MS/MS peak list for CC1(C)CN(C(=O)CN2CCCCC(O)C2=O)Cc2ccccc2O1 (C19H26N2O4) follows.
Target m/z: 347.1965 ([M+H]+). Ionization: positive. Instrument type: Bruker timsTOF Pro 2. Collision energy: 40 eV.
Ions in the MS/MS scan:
70.066 : 5; 85.065 : 7; 114.092 : 100; 142.087 : 61; 170.082 : 21.
